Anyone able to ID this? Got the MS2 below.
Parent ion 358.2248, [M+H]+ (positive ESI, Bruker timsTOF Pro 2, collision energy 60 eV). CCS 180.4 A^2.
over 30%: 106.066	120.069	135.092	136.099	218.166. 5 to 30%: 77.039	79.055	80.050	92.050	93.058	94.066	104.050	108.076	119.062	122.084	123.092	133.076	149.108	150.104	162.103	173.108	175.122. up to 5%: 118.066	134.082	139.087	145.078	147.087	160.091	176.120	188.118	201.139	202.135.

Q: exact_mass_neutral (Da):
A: 357.2165
Q: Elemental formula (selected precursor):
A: C19H28N5O2+
Q: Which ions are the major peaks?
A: 218.166 C13H20N3+; 136.099 C8H12N2+; 135.092 C8H11N2+; 120.069 C7H8N2+; 106.066 C7H8N+
Q: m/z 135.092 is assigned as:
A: C8H11N2+
Q: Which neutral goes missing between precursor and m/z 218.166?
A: C6H8N2O2
Q: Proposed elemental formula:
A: C19H27N5O2
Q: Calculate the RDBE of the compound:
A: 9
Q: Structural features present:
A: tertiary amine; aniline nitrogen; pyridine; piperidine
Q: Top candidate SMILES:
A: CN(C)c1cc(CN2CCCCC2c2nnc(C3CCCO3)o2)ccn1
Q: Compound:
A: N,N-dimethyl-4-[(2-{5-[(2R)-oxolan-2-yl]-1,3,4-oxadiazol-2-yl}piperidin-1-yl)methyl]pyridin-2-amine
